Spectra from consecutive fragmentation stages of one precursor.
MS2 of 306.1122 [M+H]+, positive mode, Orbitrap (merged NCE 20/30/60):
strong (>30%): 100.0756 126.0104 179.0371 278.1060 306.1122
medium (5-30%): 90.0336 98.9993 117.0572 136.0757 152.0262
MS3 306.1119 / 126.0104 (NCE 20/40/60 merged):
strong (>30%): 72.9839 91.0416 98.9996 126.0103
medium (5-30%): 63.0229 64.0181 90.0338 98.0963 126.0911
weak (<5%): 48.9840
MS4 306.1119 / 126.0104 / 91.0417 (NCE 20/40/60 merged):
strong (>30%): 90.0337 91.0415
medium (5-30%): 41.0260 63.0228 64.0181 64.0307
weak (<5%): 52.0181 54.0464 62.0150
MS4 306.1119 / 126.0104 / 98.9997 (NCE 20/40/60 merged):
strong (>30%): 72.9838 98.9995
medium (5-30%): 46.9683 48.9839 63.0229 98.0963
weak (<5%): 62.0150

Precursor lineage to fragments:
C14H17ClN5O+, minus C8H12N4O gives C6H5ClN+, minus Cl gives C6H5N+
C14H17ClN5O+, minus C8H12N4O gives C6H5ClN+, minus CHN gives C5H4Cl+
Formula: C14H16ClN5O. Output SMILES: O=C1CCCCN1Cc1cn(Cc2cncc(Cl)c2)nn1.
